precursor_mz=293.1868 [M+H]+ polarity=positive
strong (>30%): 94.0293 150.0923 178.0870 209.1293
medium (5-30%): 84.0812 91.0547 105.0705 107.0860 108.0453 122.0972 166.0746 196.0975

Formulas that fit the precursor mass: C16H24N2O3 (+2.8 ppm), C15H29ClO3 (-3.4 ppm), C16H24F4 (-6.5 ppm); 14 CHNOPSFCl formulas within 10 ppm
Identify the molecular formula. C16H24N2O3
Substructures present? amide; pyridine
Can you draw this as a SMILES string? C(C1CCCO1)N(C)C(=O)c1cc(O)nc(CC(C)C)c1
Which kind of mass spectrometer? Bruker timsTOF Pro 2
Collision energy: 40 eV
Collision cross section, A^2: 175.1
